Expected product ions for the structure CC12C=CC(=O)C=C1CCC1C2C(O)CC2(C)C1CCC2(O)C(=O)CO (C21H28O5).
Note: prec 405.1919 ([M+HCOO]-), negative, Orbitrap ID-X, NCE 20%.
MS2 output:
- +++ (above 30% of base peak): 329.1742 [C20H25O4-]
- ++ (5-30%): 44.9977	405.1906
- + (below 5%): 327.1588 [C20H23O4-]	359.1847 [C21H27O5-]
